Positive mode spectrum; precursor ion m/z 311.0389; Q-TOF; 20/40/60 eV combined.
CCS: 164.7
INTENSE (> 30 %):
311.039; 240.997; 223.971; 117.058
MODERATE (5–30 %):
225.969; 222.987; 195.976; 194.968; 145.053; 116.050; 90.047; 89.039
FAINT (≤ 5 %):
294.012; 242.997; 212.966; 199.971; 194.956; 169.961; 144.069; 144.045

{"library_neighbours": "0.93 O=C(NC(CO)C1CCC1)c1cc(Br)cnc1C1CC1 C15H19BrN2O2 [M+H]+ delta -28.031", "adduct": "[M+H]+", "formula": "C13H15BrN2O2", "groups": "amide, alcohol, pyridine, aryl bromide", "name": "5-bromo-2-cyclopropyl-N-[(2R)-1-hydroxybut-3-en-2-yl]pyridine-3-carboxamide", "smiles": "C=CC(CO)NC(=O)c1cc(Br)cnc1C1CC1"}
